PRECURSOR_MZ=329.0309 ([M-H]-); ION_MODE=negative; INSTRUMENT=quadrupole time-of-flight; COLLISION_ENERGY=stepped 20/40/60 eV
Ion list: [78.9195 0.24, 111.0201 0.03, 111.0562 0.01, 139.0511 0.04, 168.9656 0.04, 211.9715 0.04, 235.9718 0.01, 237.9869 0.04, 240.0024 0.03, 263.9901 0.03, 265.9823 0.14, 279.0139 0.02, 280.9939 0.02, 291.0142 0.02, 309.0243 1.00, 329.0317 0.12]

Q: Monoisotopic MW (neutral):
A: 330.0379
Q: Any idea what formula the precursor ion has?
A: C13H15BrFN2O2-
Q: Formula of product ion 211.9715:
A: C8H7BrNO-
Q: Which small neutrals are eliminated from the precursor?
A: FH (hydrogen fluoride) to 309.0243
Q: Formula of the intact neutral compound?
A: C13H16BrFN2O2
Q: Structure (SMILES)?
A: Cc1cc(Br)ccc1C(=O)NC(C)C(=O)NCCF
